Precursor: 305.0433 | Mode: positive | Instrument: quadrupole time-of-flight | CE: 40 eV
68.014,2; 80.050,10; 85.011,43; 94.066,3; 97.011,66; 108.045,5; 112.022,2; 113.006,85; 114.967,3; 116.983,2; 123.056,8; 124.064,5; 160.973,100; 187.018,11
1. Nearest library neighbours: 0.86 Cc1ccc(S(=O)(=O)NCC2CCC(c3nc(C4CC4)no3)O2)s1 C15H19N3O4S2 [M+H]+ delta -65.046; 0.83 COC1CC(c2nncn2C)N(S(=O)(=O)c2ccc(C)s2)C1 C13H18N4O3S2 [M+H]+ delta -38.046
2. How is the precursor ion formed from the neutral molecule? [M+H]+
3. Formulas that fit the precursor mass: C9H13ClF3N2O2P (+1.6 ppm), C11H13FN2O3S2 (+2.8 ppm), C11H13O8P (+4.0 ppm), C22H8S (+4.4 ppm), C12H14Cl2N2O3 (-7.0 ppm); 76 CHNOPSFCl formulas within 10 ppm
4. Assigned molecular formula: C11H13FN2O3S2
5. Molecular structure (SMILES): Cc1ccsc1S(=O)(=O)Nc1cc(C(C)(C)F)on1
